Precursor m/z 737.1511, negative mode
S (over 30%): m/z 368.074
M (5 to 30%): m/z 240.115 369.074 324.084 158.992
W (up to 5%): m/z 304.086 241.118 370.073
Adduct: [2M-H]-
Formula: C15H16FN3O5S
Fragments: 158.992 C6H4FO2S-
Smiles: Cc1c(NS(=O)(=O)c2ccc(C(=O)O)cc2F)cnn1C1CCOC1
Instrument: Bruker timsTOF Pro 2
Collision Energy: 20/40/60 eV combined
Ccs: 248.1
